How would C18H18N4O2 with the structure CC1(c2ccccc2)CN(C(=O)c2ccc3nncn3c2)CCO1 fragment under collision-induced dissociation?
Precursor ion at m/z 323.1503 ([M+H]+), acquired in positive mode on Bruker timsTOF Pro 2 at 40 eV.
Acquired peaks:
HIGH (> 30 %)	120.056 [C6H6N3+] 148.051 [C7H6N3O+] 323.151 [C18H19N4O2+]
MID (5–30 %)	96.057 118.041 [C6H4N3+] 175.062 [C8H7N4O+] 175.098 [C9H11N4+] 176.107 [C11H14NO+]
